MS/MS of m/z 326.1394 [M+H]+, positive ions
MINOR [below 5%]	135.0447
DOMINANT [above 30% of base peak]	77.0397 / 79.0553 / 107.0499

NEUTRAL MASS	325.1314
CANDIDATE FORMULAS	C12H19N7O2S (+0.1 ppm), C19H19NO4 (+2.2 ppm), C9H20FN7O3S (-3.4 ppm), C20H20FNS (+6.4 ppm), C14H25F2NOS2 (-7.5 ppm); 44 CHNOPSFCl formulas within 10 ppm
FORMULA	C19H19NO4
PRECURSOR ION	C19H20NO4+
GROUPS	ester, amide, methoxy, benzene ring, furan
SMILES	COC(=O)C1CCN(C(=O)c2ccoc2C2CC2)c2ccccc21
INSTRUMENT	Bruker timsTOF Pro 2
COLLISION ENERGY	60 eV
CCS	171.6
